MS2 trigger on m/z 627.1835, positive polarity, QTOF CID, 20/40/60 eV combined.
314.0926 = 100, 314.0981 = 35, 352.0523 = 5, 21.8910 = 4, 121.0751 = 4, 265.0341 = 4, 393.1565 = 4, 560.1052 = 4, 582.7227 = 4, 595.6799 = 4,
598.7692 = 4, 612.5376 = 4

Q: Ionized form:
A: [2M+H]+
Q: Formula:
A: C16H15N3O2S
Q: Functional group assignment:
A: sulfonamide, benzene ring, pyrazole
Q: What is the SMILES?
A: Cc1ccccc1-c1cc(NS(=O)(=O)c2ccccc2)[nH]n1
Q: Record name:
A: N-[3-(2-methylphenyl)-1H-pyrazol-5-yl]benzenesulfonamide
